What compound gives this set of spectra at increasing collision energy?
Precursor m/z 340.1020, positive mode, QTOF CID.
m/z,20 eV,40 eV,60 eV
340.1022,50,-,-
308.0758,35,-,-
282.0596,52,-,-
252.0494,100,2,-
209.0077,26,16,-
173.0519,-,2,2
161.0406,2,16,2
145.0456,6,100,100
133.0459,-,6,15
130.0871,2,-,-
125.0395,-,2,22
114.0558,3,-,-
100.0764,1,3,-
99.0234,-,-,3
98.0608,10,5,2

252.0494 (C12H11FNO2S+) rules the low-energy spectrum, and 145.0456 (C10H6F+) rules the high-energy one.
1. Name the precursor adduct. [M+H]+
2. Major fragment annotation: 308.0758 C15H15FNO3S+, 282.0596 C13H13FNO3S+, 252.0494 C12H11FNO2S+, 209.0077 C10H6FO2S+, 145.0456 C10H6F+, 98.0608 C5H8NO+
3. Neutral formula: C16H18FNO4S
4. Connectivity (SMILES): COCC1CN(S(=O)(=O)c2ccc3ccccc3c2F)CCO1
